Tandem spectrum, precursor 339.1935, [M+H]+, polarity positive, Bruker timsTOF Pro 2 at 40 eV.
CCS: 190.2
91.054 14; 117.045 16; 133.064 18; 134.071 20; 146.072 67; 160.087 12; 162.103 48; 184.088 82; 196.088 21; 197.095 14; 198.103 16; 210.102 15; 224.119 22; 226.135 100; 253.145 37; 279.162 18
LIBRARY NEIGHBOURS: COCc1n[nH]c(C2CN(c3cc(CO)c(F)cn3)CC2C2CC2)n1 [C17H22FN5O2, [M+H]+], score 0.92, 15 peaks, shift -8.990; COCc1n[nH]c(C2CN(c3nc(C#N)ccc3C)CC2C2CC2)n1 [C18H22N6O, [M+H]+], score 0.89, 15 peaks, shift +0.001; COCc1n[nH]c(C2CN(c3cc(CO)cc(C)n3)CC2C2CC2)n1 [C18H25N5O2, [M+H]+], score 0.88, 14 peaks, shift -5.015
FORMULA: C18H22N6O
PRECURSOR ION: C18H23N6O+
GROUPS: methoxy; nitrile; pyridine; pyrrolidine
SMILES: COCc1n[nH]c(C2CN(c3ccc(C#N)c(C)n3)CC2C2CC2)n1
